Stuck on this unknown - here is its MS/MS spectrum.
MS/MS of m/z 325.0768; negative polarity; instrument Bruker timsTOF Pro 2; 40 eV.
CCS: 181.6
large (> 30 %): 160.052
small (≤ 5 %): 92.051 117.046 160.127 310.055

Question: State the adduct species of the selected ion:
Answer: [M-H]-
Question: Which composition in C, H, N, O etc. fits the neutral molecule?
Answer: C16H14N4O2S
Question: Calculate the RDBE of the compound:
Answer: 12
Question: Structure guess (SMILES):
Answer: COc1ccc(-c2nsc(NC(=O)c3ccc(C)nc3)n2)cc1
Question: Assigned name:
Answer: N-[3-(4-methoxyphenyl)-1,2,4-thiadiazol-5-yl]-6-methylpyridine-3-carboxamide
